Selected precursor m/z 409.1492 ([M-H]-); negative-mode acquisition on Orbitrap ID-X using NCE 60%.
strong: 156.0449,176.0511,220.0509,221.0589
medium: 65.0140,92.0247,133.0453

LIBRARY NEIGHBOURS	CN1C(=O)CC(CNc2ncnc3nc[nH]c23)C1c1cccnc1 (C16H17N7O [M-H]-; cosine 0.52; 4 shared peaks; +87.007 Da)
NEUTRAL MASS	410.1566
FORMULA	C19H21F3N4O3
SMILES	O=C(Nc1ccn(CC(=O)N2CCOCC2)n1)c1ccccc1CCC(F)(F)F
